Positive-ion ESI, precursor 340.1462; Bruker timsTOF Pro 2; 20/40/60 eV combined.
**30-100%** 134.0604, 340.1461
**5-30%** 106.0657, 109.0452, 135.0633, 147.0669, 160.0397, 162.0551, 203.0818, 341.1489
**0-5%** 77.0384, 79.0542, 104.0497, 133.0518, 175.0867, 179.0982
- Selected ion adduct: [M+H]+
- What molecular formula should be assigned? C19H18FN3O2
- Putative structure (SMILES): Cc1ccc2oc(C(=O)N3CCNCC3c3cccc(F)c3)cc2n1
- Which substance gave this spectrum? 2-(3-fluorophenyl)-1-{5-methylfuro[3,2-b]pyridine-2-carbonyl}piperazine
